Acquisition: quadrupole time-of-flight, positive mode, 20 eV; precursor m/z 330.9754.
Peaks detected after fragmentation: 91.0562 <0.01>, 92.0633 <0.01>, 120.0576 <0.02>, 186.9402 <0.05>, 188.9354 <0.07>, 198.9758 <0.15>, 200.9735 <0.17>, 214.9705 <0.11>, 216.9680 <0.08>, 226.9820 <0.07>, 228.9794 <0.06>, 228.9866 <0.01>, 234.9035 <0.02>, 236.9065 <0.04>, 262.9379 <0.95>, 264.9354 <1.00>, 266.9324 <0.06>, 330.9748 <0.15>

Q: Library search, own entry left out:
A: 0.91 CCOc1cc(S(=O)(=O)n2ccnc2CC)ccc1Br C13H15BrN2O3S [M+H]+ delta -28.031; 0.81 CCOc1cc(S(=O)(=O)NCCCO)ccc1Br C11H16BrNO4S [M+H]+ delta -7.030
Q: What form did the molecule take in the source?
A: [M+H]+
Q: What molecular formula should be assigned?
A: C11H11BrN2O3S
Q: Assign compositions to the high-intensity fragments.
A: 262.9379 C8H8BrO3S+, 198.9758 C8H8BrO+
Q: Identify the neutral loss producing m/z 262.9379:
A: C3H4N2
Q: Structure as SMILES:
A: CCOc1cc(S(=O)(=O)n2ccnc2)ccc1Br
